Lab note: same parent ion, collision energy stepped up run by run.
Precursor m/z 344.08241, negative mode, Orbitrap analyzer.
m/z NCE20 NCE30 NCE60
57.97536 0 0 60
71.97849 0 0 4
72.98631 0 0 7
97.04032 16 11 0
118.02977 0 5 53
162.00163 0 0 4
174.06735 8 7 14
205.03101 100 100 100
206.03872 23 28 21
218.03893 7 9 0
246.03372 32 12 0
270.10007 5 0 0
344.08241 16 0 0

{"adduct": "[M-H]-", "fragments": "246.03372 C11H8N3O2S-; 206.03872 C9H8N3OS-; 174.06735 C9H8N3O-; 97.04032 C4H5N2O-; 57.97536 CNS-", "formula": "C15H15N5O3S", "smiles": "Cc1cc(NC(=O)CSc2nnc(-c3ccc(O)cc3)n2C)no1"}
